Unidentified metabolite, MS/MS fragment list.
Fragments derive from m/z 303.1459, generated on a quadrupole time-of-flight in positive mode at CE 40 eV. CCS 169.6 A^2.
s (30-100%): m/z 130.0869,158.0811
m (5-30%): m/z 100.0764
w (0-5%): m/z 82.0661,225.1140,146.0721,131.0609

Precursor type [M+H]+; M(neutral) = 303.1459 - 1.0073 = 302.1386 Da.
32 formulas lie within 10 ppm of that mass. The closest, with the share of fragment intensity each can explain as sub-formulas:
C12H19FN4O4 -1.4 ppm, 99%
C15H18N4O3 +2.4 ppm, 100%
C13H23N2O4P -3.0 ppm, 99%
C14H23ClN2O3 -3.6 ppm, 99%
C9H19N8O2P +5.8 ppm, 100%
Parsimony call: C15H18N4O3 (+2.4 ppm, RDBE 9) beats C9H19N8O2P, which covers the fragments equally but needs more heteroatom kinds.
Candidate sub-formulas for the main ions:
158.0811 C7H12NO3+, loss of C8H7N3
130.0869 C6H12NO2+, loss of C9H7N3O
100.0764 C5H10NO+, loss of C10H9N3O2
82.0661 C5H8N+, loss of C10H11N3O3
Substructures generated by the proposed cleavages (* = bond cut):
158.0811 *CN1CC(O)CC1C(=O)OC
100.0764 *CN1CC(O)CC1*
The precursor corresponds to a C15H18N4O3 species with structure COC(=O)C1CC(O)CN1Cc1ncnn1-c1ccccc1.
